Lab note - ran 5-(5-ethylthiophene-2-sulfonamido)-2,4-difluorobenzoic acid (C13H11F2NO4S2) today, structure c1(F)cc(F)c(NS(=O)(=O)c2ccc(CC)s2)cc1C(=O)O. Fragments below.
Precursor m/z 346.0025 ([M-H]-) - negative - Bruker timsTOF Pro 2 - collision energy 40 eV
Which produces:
{"peak_mz": [111.028, 203.021, 127.024, 107.019, 202.013, 302.014, 183.015, 128.031, 123.013, 286.988, 110.021, 113.021],
 "int": [100, 61, 36, 35, 35, 35, 21, 21, 18, 14, 14, 13]}
CCS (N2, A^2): 170.9
